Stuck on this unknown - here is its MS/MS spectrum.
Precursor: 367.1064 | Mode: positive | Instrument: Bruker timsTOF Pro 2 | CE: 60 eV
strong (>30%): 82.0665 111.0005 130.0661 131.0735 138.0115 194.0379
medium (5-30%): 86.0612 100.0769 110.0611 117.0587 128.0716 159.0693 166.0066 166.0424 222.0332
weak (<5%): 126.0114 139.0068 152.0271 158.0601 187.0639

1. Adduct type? [M+H]+
2. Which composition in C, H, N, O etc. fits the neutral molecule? C17H19ClN2O5
3. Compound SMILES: O=C(O)CC1CN(C(=O)C2CCN(c3ccc(Cl)cc3)C2=O)CCO1
4. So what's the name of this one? 2-{4-[1-(4-chlorophenyl)-2-oxopyrrolidine-3-carbonyl]morpholin-2-yl}acetic acid
